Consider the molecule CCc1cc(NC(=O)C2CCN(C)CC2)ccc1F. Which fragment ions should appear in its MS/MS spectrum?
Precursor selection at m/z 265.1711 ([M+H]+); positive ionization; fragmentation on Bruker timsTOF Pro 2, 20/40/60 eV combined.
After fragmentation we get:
(70.066, 4) <C4H8N+>
(82.066, 3) <C5H8N+>
(93.058, 10) <C6H7N+>
(96.081, 4) <C6H10N+>
(98.060, 4) <C5H8NO+>
(98.097, 19) <C6H12N+>
(106.065, 2) <C7H8N+>
(107.073, 3) <C7H9N+>
(108.081, 20) <C7H10N+>
(126.092, 100) <C7H12NO+>
(138.072, 6) <C8H9FN+>
(190.103, 4) <C12H13FN+>
(234.129, 3) <C14H17FNO+>
(265.171, 56) <C15H22FN2O+>
